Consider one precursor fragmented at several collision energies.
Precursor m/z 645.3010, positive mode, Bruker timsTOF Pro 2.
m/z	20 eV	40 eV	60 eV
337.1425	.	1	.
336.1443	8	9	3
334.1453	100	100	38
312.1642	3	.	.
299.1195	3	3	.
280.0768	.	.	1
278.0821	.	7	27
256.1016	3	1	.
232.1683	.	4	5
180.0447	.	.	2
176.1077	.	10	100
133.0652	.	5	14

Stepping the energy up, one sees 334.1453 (C16H25NNaO3S+) lose its lead to 176.1077 (C11H14NO+).
- What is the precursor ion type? [2M+Na]+
- Label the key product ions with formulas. 334.1453 C16H25NNaO3S+; 278.0821 C12H17NNaO3S+; 176.1077 C11H14NO+; 133.0652 C9H9O+
- Formula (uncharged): C16H25NO3S
- Write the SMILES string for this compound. Cc1cccc(C(=O)N(CCS(C)(=O)=O)C(C)(C)C)c1C
